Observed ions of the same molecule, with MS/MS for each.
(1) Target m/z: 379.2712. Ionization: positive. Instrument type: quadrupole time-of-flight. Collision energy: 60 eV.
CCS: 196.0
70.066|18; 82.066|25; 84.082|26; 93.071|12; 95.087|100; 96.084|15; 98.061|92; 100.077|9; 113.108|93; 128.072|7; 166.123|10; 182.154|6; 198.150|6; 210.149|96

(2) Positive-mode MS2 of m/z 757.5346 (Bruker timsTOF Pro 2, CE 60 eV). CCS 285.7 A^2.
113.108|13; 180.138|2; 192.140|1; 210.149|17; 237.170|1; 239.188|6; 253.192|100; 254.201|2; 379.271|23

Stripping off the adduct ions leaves 378.2639 from 379.2712 as [M+H]+, 378.2637 from 757.5346 as [2M+H]+.
formula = C20H34N4O3
fragments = from the [2M+H]+ precursor, 379.271 C20H35N4O3+; 253.192 C14H25N2O2+; 239.188 C12H23N4O+; 210.149 C12H20NO2+; 113.108 C6H13N2+
smiles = CC(C)(C)c1nc(CN2CCCN(C(=O)C(O)C3CCCCC3)CC2)no1
name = 1-{4-[(5-tert-butyl-1,2,4-oxadiazol-3-yl)methyl]-1,4-diazepan-1-yl}-2-cyclohexyl-2-hydroxyethan-1-one
